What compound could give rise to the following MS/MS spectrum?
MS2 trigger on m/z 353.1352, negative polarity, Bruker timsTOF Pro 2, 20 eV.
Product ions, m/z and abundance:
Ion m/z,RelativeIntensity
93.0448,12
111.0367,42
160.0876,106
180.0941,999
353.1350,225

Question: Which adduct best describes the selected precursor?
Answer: [M-H]-
Question: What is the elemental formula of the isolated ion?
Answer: C15H16F3N6O-
Question: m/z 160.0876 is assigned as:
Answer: C9H10N3-
Question: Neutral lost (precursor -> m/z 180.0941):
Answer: C6H5F2N3O
Question: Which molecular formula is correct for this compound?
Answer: C15H17F3N6O
Question: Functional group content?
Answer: urea, pyridine, piperazine, pyrazole, aryl fluoride
Question: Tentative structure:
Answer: O=C(Nc1cnn(CC(F)F)c1)N1CCN(c2ncccc2F)CC1
